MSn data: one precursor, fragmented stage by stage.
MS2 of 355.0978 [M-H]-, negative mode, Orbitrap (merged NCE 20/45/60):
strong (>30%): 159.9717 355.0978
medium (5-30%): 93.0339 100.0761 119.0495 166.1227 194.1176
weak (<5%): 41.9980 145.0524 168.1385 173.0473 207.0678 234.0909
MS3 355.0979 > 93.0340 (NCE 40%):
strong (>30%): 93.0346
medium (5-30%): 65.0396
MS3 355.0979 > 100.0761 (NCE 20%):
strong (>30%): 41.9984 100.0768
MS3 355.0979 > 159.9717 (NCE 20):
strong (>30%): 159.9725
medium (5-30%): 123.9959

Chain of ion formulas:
C17H21Cl2N2O2- -(C11H16Cl2N2O)-> C6H5O-
C17H21Cl2N2O2- -(C12H11Cl2NO)-> C5H10NO-
C17H21Cl2N2O2- -(C11H17NO2)-> C6H4Cl2N-
Formula: C17H22Cl2N2O2
Name: N-(3,4-dichlorophenyl)-1-(2,2-dimethylpropanoyl)piperidine-4-carboxamide
Smiles: CC(C)(C)C(=O)N1CCC(C(=O)Nc2ccc(Cl)c(Cl)c2)CC1
